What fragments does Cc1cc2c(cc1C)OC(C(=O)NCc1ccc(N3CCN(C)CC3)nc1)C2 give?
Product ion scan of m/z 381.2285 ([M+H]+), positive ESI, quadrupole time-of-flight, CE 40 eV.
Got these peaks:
#	m/z	intensità %	assegnazione
1	84.081	2	C5H10N+
2	106.066	3
3	133.076	17	C8H9N2+
4	135.091	3	C8H11N2+
5	147.087	3
6	150.103	4	C8H12N3+
7	160.089	6	C9H10N3+
8	161.099	6
9	176.082	16	C9H10N3O+
10	190.134	15	C11H16N3+
11	296.177	4	C18H22N3O+
12	324.171	100	C19H22N3O2+
13	350.187	7	C21H24N3O2+
